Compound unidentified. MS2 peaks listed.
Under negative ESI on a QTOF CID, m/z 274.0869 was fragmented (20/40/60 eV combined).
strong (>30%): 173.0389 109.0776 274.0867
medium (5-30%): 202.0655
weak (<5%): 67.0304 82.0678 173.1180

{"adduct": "[M-H]-", "formula": "C10H17N3O4S", "smiles": "CC(C(=O)O)N(C)S(=O)(=O)c1cnn(C(C)C)c1", "name": "(2S)-2-[N-methyl-1-(propan-2-yl)-1H-pyrazole-4-sulfonamido]propanoic acid"}
